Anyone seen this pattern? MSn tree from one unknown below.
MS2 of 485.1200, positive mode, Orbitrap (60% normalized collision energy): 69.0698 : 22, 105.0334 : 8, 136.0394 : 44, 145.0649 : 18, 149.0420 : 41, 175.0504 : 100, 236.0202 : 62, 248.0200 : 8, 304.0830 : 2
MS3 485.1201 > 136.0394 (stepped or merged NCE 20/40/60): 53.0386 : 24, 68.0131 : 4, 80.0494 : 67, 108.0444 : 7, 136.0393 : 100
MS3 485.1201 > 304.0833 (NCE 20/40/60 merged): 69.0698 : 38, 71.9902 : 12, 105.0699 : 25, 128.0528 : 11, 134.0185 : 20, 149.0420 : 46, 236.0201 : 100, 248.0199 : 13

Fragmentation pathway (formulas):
C24H25N2O5S2+ -(C17H19NO3S2)-> C7H6NO2+
C24H25N2O5S2+ -(C8H7NO4)-> C16H18NOS2+
Q: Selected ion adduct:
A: [M+H]+
Q: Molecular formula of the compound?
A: C24H24N2O5S2
Q: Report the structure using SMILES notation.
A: Cc1ccc(C=C2SC(=S)N(CCCCCC(=O)Nc3ccc(C(=O)O)c(O)c3)C2=O)cc1
